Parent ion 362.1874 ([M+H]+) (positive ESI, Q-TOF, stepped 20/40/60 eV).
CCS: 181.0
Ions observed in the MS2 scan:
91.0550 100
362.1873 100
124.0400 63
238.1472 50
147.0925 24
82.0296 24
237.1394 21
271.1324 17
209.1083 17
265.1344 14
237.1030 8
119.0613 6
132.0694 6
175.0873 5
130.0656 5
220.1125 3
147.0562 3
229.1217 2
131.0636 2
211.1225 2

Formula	C22H23N3O2
Smiles	Cc1noc(C)c1C(=O)N1CCCN(Cc2ccccc2)c2ccccc21
Name	1-benzyl-5-(3,5-dimethyl-1,2-oxazole-4-carbonyl)-2,3,4,5-tetrahydro-1H-1,5-benzodiazepine
